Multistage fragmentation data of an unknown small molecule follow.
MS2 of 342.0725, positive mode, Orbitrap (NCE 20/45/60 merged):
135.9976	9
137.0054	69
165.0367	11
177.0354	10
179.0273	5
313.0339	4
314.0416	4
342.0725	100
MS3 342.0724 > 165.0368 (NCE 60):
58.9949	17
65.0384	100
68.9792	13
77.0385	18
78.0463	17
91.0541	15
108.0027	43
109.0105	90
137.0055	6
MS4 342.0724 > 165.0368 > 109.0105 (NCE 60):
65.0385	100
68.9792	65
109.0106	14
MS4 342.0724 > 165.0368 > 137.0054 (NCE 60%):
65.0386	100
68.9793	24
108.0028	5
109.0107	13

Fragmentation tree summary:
C17H16N3OS2+ -(C8H7N3S)-> C9H9OS+ -(C3H4O)-> C6H5S+
C17H16N3OS2+ -(C8H7N3S)-> C9H9OS+ -(C2H4)-> C7H5OS+
ADDUCT: [M+H]+
FORMULA: C17H15N3OS2
SMILES: CCSc1ccc(C(=O)Nc2nc(-c3cccnc3)cs2)cc1
